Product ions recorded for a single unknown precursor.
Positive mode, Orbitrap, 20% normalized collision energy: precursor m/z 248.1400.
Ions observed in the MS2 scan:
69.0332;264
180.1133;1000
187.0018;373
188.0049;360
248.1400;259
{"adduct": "[M+H-H2O]+", "neutral_mass": "265.1426", "precursor_ion": "C13H18N3O2+", "fragments": "180.1133 C9H14N3O+; 69.0332 C4H5O+", "formula": "C13H19N3O3", "rdbe": "6", "groups": "amide, alcohol, piperidine", "smiles": "Cc1noc(CC2(O)CCCN(C(=O)C3CC3)C2)n1"}
